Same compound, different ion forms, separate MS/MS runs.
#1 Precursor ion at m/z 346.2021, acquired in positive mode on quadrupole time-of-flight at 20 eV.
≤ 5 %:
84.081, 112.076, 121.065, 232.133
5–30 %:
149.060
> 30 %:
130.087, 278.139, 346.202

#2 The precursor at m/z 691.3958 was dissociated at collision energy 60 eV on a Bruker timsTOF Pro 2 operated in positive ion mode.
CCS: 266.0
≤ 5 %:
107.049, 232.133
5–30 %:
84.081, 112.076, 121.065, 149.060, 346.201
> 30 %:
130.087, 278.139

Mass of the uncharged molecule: 345.1948 from 346.2021 as [M+H]+, 345.1943 from 691.3958 as [2M+H]+.
Formula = C20H27NO4
Fragments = from the [2M+H]+ precursor, 278.139 C15H20NO4+, 149.060 C9H9O2+, 130.087 C6H12NO2+, 112.076 C6H10NO+, 84.081 C5H10N+
Name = 1-{3-[3-(cyclopentyloxy)phenyl]propanoyl}-3-methylpyrrolidine-3-carboxylic acid
Smiles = CC1(C(=O)O)CCN(C(=O)CCc2cccc(OC3CCCC3)c2)C1
